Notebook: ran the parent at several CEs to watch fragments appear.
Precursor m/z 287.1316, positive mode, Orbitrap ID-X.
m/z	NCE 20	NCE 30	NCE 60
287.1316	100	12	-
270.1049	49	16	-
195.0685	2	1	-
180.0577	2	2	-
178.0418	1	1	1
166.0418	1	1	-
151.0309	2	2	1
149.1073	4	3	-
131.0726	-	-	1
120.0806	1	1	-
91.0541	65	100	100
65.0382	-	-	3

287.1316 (C17H20ClN2+) dominates at low energy and 91.0541 (C7H7+) at high energy.
{"adduct": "[M+H]+", "formula": "C17H19ClN2", "smiles": "NC1CN(Cc2ccccc2)CC1c1ccc(Cl)cc1"}
